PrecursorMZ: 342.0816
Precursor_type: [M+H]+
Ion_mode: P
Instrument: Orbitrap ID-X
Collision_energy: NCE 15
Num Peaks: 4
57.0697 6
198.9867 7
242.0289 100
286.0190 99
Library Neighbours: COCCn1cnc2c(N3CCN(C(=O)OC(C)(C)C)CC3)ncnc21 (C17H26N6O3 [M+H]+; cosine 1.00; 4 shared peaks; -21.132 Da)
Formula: C14H20BrN3O2
Precursor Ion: C14H21BrN3O2+
Fragments: 286.0190 C10H13BrN3O2+, 242.0289 C9H13BrN3+, 198.9867 C7H8BrN2+, 57.0697 C4H9+
Smiles: CC(C)(C)OC(=O)N1CCN(c2ccc(Br)cn2)CC1
